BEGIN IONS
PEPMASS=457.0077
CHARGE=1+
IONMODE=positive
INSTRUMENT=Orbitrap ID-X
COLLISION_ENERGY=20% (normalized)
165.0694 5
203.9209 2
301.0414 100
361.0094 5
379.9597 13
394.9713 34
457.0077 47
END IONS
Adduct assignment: [M+H]+. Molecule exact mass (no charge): 456.0000. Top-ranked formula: C17H15BrClFN4O3. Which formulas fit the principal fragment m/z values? 394.9713 C15H10BrClFN4O+; 379.9597 C15H9BrClFN3O+; 361.0094 C15H11BrFN4O+. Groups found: amide; alcohol; aniline nitrogen; benzene ring; imidazole; aryl fluoride; aryl chloride. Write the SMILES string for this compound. Cn1cnc2c(F)c(Nc3ccc(Br)cc3Cl)c(C(=O)NOCCO)cc21. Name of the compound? Selumetinib.
